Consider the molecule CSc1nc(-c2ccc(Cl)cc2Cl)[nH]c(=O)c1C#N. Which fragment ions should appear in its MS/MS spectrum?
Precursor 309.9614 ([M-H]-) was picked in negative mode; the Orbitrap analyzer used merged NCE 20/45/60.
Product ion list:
41.9980 [22] CNO-
64.0060 [223]
65.9979 [35]
81.9750 [100]
95.9780 [294]
138.9963 [30]
192.0190 [43] C11H2N3O-
224.9613 [36]
227.9958 [35] C11H3ClN3O-
263.9725 [84] C11H4Cl2N3O-
266.9415 [100] C10H3Cl2N3S-
294.9365 [297] C11H3Cl2N3OS-
309.9601 [1000] C12H6Cl2N3OS-
